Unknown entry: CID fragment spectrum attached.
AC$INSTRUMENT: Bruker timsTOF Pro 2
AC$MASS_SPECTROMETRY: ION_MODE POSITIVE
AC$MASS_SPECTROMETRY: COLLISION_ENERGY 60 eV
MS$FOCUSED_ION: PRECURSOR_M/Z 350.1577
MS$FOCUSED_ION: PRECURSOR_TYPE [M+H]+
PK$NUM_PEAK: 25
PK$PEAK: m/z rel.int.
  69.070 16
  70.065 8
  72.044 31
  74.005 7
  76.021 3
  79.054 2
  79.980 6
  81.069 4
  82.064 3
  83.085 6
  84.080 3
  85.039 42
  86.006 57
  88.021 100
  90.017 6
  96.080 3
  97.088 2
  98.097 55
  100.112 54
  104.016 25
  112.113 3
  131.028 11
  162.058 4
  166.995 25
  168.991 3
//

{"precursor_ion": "C14H28N3O3S2+", "formula": "C14H27N3O3S2", "smiles": "CC1CCCN(S(=O)(=O)N2CSCC2C(=O)NC(C)(C)C)C1"}
